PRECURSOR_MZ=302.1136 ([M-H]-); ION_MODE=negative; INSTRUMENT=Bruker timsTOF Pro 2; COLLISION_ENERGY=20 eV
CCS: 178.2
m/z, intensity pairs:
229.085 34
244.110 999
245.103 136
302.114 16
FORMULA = C15H17N3O4
FRAGMENTS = 244.110 C13H14N3O2-
SMILES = CCc1cc(C(=O)N(C)c2ccc(OCC(=O)O)cc2)n[nH]1
